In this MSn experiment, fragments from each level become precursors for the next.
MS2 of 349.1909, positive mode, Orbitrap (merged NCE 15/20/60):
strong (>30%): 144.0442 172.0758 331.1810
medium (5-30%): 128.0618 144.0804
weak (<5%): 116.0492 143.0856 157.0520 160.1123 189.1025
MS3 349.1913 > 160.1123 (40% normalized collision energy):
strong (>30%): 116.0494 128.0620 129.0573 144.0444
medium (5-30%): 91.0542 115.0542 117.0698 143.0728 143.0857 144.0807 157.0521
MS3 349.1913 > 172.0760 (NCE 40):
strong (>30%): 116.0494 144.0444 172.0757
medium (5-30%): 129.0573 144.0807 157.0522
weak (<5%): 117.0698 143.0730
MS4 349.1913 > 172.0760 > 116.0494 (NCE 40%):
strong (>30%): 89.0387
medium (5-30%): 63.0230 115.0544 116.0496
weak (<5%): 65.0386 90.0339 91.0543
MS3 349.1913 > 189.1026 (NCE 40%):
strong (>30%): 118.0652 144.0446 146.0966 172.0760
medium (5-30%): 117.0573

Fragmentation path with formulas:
C22H25N2O2+ -(C11H11NO2)-> C11H14N+
C22H25N2O2+ -(C11H15NO)-> C11H10NO+ -(C3H4O)-> C8H6N+
C22H25N2O2+ -(C11H12O)-> C11H13N2O+
Q: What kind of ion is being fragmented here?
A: [M+H]+
Q: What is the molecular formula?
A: C22H24N2O2
Q: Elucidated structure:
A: CCn1cc(C(=O)NCC2(C(O)c3ccccc3)CC2)c2ccccc21
